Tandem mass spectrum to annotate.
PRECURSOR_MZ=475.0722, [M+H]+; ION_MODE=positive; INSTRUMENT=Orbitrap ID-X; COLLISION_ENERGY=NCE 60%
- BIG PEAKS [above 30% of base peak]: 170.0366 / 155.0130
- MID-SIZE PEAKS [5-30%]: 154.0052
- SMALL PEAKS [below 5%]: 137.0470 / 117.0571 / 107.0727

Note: [M+H]+ assumed; M = 475.0722 - 1.0073 = 474.0649 Da.
Of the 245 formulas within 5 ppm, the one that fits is C22H19ClN2O6S (-0.7 ppm, RDBE 14).
Product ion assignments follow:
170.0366 C8H9ClNO+, loss of C14H11NO5S
154.0052 C7H5ClNO+, loss of C15H15NO5S
Q: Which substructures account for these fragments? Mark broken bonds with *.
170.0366 *CN(*)c1cc(Cl)ccc1OC
154.0052 *N(*)c1cc(Cl)ccc1OC
Pretty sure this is COc1ccc(Cl)cc1N(CC(=O)Nc1ccc2c(c1)OCO2)S(=O)(=O)c1ccccc1 - formula checks out as C22H19ClN2O6S.
